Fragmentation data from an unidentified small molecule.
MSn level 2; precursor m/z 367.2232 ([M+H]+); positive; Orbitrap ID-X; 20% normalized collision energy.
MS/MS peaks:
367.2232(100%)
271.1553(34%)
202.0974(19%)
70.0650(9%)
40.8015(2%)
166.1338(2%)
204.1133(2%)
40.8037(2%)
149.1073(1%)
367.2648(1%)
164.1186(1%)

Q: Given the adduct [M+H]+, what is the neutral mass? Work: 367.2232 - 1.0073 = 366.2159 Da.
5 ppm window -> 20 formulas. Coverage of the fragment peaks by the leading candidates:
C12H30N8O3S -0.6 ppm, 63%
C15H26F4N6 +1.1 ppm, 93%
C20H26N6O -2.4 ppm, 95%
C12H28ClFN10 -3.2 ppm, 92%
m/z 204.1133 cannot arise from C15H26F4N6, but from C20H26N6O it is readily C11H14N3O+.
The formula C20H26N6O best accounts for the observed fragments, at -2.4 ppm and RDBE 11.
Key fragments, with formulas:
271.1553 C15H19N4O+, loss of C5H8N2
202.0974 C11H12N3O+, loss of C9H15N3
70.0650 C4H8N+, loss of C16H19N5O; pyrrolinium (proline/pyrrolidine immonium)
Note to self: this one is Cc1nc2ccnn2c(C)c1CCC(=O)N1CCCC1c1c(C)n[nH]c1C, C20H26N6O.
